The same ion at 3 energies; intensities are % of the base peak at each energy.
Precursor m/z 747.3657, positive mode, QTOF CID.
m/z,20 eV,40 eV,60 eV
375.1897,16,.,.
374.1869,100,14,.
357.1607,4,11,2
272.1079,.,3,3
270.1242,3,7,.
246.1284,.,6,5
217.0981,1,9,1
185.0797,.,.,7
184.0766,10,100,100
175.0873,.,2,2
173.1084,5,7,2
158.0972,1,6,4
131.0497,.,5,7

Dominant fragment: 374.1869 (C23H24N3O2+) at low energy, 184.0766 (C12H10NO+) at high energy.
adduct: [2M+H]+
formula: C23H23N3O2
smiles: Cn1c(C(=O)N2CCNC(=O)CC2c2ccccc2)ccc1-c1ccccc1
name: 1-(1-methyl-5-phenyl-1H-pyrrole-2-carbonyl)-7-phenyl-1,4-diazepan-5-one
